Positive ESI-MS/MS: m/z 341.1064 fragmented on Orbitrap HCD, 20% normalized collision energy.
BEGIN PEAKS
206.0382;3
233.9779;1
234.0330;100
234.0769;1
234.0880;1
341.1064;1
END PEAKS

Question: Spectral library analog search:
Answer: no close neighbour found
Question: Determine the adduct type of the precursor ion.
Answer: [M+H]+
Question: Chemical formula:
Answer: C17H16N4O2S
Question: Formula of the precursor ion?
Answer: C17H17N4O2S+
Question: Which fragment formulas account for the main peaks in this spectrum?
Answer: 234.0330 C10H8N3O2S+; 206.0382 C9H8N3OS+
Question: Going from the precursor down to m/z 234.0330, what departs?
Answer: C7H9N
Question: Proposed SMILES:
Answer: Cc1cccn2c(=O)nc(SCC(=O)N(C)c3ccccc3)nc12
